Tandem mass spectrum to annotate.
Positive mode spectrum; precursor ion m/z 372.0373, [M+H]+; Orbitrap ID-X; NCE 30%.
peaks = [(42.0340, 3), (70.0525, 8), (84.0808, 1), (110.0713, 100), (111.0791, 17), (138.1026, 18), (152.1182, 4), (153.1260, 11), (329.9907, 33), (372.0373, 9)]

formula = C14H18BrN3O2S
smiles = Cc1nn(C(C)C)c(C)c1NS(=O)(=O)c1ccc(Br)cc1
